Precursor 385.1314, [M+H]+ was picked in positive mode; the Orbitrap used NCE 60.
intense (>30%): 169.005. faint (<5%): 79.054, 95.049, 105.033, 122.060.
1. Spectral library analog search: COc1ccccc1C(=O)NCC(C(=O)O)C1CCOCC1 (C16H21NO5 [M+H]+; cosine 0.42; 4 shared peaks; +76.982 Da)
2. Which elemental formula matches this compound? C21H21ClN2O3
3. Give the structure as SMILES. COc1cc(Cl)ccc1C(=O)N1CC2CC(NC(=O)c3ccccc3)C1C2
